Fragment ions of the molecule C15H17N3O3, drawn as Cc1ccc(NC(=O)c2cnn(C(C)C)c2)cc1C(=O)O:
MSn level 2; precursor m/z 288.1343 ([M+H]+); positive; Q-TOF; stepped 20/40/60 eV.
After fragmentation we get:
77.038/0.03
79.054/0.04
93.058/0.06
95.024/1.00
106.065/0.07
108.081/0.06
132.045/0.02
134.060/0.02
137.071/0.23
181.030/0.03
200.082/0.11
228.077/0.45
246.088/0.16
270.124/0.46
288.135/0.30
CCS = 168.4
